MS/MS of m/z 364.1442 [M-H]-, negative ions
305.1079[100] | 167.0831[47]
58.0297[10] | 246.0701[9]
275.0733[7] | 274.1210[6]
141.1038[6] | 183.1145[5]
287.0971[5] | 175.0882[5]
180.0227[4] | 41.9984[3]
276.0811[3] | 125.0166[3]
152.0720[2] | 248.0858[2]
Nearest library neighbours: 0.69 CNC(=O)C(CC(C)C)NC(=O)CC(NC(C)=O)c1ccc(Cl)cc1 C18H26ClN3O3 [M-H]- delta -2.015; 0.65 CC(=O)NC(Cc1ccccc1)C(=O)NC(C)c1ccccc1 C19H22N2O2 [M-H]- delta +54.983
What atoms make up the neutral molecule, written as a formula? C18H24ClN3O3
Assigned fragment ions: 305.1079 C16H18ClN2O2-; 246.0701 C14H13ClNO-; 167.0831 C8H11N2O2-; 141.1038 C7H13N2O-; 58.0297 C2H4NO-
What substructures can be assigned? amide, benzene ring, aryl chloride
Name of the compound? 1-[3-(4-chlorophenyl)-3-acetamidopropanamido]-N-methylcyclopentane-1-carboxamide
Structure, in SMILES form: CNC(=O)C1(NC(=O)CC(NC(C)=O)c2ccc(Cl)cc2)CCCC1
Instrument: Orbitrap ID-X
CE: NCE 30
